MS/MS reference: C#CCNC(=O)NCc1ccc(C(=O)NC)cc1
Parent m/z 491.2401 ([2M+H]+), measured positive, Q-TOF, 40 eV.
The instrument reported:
strong (>30%): 148.077 191.082 246.125
medium (5-30%): 120.077 136.075
weak (<5%): 120.080 160.042 192.105
CCS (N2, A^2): 207.6
